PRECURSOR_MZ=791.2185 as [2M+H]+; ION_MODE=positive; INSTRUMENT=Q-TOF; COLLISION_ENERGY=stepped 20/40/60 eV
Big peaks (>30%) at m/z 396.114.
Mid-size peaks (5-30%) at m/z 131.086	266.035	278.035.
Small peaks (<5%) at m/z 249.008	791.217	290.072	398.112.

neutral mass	395.1052
formula	C19H17N5O3S
smiles	O=C(c1nc2n(n1)-c1ccccc1S(=O)(=O)N2)N1CCCC1c1ccccc1
